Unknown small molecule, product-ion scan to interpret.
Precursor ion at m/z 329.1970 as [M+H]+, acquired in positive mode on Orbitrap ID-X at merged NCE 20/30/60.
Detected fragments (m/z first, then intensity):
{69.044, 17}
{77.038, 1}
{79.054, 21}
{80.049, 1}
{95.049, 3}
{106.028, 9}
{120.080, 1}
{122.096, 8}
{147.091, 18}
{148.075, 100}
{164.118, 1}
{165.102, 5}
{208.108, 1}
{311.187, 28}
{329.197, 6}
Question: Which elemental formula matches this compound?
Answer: C18H24N4O2
Question: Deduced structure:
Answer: O=C(NC1CC(Cn2cccn2)CC1O)c1cc2n(c1)CCCC2
